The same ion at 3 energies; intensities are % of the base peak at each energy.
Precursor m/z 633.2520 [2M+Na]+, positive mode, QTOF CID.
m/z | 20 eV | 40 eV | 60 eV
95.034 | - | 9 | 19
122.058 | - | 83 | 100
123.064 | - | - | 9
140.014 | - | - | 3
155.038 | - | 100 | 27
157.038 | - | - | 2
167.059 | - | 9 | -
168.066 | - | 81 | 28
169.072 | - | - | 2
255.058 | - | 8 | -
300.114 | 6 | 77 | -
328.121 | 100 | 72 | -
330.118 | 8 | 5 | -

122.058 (C5H9NNaO+) becomes the base peak at high energy, while 328.121 (C14H19N5NaOS+) holds that role at low energy.
Formula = C14H19N5OS
Smiles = Cc1ccc(-n2nnnc2SC(C)C(=O)N(C)C)c(C)c1
Name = 2-{[1-(2,4-dimethylphenyl)-1H-1,2,3,4-tetrazol-5-yl]sulfanyl}-N,N-dimethylpropanamide
